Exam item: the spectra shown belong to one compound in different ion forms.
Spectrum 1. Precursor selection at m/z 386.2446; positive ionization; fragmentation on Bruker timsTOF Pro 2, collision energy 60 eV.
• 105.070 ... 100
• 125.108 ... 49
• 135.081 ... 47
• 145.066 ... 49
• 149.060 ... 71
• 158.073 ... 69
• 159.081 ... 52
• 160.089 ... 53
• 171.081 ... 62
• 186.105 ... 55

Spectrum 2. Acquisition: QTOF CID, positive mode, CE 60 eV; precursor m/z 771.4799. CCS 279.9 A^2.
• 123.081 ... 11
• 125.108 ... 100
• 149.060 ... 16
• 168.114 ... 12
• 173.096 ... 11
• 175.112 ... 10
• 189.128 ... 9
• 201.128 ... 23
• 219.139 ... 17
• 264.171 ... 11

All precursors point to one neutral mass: 385.2373 from 386.2446 as [M+H]+; 385.2363 from 771.4799 as [2M+H]+.
1. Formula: C22H31N3O3
2. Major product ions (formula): from the [2M+H]+ precursor, 219.139 C14H19O2+, 201.128 C14H17O+, 173.096 C12H13O+, 168.114 C8H14N3O+, 125.108 C7H13N2+
3. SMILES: COc1ccc(C)cc1C1(CNC(=O)NC2CCCCC2C#N)CCOCC1
